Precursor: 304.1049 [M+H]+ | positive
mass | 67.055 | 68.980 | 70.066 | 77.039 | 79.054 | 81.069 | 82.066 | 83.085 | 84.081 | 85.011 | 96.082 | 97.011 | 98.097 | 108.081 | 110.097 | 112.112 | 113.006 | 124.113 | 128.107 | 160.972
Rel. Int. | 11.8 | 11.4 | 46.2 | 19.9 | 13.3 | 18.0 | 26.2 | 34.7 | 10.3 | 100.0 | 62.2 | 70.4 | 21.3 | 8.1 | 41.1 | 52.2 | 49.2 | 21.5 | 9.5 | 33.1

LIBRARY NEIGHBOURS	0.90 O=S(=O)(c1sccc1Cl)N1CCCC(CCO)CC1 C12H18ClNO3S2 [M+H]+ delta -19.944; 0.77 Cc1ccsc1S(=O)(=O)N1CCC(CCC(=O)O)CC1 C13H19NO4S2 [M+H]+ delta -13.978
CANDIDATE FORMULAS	C13H21NO3S2 (+4.4 ppm), C14H14FN5S (+7.4 ppm), C8H19F2N5OS2 (-7.5 ppm); 45 CHNOPSFCl formulas within 10 ppm
FORMULA	C13H21NO3S2
FRAGMENTS	97.011 C5H5S+, 96.082 C6H10N+, 85.011 C4H5S+
GROUPS	alcohol; sulfonamide; thiophene
SMILES	Cc1ccsc1S(=O)(=O)N1CCCC(CCO)CC1
INSTRUMENT	Bruker timsTOF Pro 2
COLLISION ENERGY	60 eV
